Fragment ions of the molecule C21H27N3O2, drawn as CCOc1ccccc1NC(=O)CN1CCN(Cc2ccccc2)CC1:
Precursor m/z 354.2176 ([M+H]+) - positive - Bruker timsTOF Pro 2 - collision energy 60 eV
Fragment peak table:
65.039	2
70.065	5
91.054	100
97.076	6
98.084	5
99.091	4
105.070	5
117.070	2
144.081	3
146.097	4
